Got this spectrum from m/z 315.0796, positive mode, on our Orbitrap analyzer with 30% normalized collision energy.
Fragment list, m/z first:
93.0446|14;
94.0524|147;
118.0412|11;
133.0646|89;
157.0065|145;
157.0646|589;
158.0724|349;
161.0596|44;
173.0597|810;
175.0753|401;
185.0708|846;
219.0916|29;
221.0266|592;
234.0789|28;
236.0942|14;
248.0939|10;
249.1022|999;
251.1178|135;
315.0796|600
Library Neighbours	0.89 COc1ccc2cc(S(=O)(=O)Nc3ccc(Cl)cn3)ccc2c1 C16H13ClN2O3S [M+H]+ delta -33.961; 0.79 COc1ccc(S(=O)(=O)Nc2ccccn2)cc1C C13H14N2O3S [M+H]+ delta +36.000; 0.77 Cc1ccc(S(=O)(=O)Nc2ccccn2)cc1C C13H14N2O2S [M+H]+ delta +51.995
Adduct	[M+H]+
Formula	C16H14N2O3S
Smiles	COc1ccc2cc(S(=O)(=O)Nc3ccccn3)ccc2c1
